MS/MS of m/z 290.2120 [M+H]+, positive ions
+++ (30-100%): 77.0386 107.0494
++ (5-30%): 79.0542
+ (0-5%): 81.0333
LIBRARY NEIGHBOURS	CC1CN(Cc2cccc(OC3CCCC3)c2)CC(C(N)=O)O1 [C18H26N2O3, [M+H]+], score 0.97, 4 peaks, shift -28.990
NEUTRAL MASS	289.2042
FORMULA	C18H27NO2
DIAGNOSTIC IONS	77.0386 = phenyl
RDBE	6
GROUPS	alcohol; tertiary amine; benzene ring; pyrrolidine
SMILES	CC1(CO)CCCN1Cc1cccc(OC2CCCC2)c1
NAME	(1-{[3-(cyclopentyloxy)phenyl]methyl}-2-methylpyrrolidin-2-yl)methanol
INSTRUMENT	Bruker timsTOF Pro 2
COLLISION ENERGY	60 eV
CCS	177.4
